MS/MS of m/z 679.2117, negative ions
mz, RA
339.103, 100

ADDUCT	[2M-H]-
FORMULA	C15H20N2O5S
INSTRUMENT	Bruker timsTOF Pro 2
COLLISION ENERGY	20 eV
CCS	243.2
